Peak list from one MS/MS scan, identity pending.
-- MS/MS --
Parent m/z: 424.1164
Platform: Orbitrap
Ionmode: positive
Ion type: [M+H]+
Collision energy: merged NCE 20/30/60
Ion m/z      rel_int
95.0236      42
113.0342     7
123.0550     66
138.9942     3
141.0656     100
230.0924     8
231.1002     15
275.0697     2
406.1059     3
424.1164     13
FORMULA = C21H18ClN5O3
SMILES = CCn1ccc(C(=O)Nc2ccc(OCc3nnc(-c4ccc(Cl)cc4)o3)cc2)n1
NAME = N-(4-{[5-(4-CHLOROPHENYL)-1,3,4-OXADIAZOL-2-YL]METHOXY}PHENYL)-1-ETHYL-1H-PYRAZOLE-3-CARBOXAMIDE
